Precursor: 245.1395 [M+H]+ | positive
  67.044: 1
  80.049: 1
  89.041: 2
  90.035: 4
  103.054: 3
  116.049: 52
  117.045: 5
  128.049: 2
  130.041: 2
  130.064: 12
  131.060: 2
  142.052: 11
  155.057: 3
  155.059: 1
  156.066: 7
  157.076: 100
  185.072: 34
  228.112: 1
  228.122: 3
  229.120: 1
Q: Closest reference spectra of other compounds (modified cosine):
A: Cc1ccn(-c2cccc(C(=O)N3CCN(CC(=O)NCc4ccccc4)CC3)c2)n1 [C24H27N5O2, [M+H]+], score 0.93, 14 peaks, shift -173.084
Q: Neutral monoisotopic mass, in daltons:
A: 244.1324
Q: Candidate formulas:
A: C13H16N4O (-0.8 ppm), C13H24S2 (+1.2 ppm), C5H18ClFN8 (-1.9 ppm); 8 CHNOPSFCl formulas within 10 ppm
Q: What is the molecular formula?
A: C13H16N4O
Q: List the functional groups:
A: amide, primary amine, benzene ring, pyrazole
Q: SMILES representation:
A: N(CCN)C(=O)c1cccc(-n2ccc(C)n2)c1
Q: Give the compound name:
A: N-(2-aminoethyl)-3-(3-methyl-1H-pyrazol-1-yl)benzamide
Q: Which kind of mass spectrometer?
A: Bruker timsTOF Pro 2
Q: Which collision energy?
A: 40 eV
Q: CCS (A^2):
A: 167.0
